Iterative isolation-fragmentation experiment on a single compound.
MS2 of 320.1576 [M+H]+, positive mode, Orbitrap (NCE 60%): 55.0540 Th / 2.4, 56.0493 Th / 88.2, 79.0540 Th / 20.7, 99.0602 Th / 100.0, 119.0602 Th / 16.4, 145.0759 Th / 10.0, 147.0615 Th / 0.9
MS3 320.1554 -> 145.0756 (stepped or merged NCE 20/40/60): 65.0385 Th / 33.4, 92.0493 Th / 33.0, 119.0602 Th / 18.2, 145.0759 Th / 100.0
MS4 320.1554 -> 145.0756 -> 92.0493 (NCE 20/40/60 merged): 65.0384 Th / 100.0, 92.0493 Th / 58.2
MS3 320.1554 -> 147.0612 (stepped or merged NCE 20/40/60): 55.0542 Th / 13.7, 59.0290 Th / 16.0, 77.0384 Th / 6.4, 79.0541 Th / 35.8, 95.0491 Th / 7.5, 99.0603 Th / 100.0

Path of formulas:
C17H20F2N3O+ -(C8H11F2NO)-> C9H9N2+ -(C3H3N)-> C6H6N+
C17H20F2N3O+ -(C10H11N3)-> C7H9F2O+
What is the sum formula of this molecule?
C17H19F2N3O
Any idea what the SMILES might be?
O=C(C1CCC(F)(F)CC1)N1CC(n2cnc3ccccc32)C1
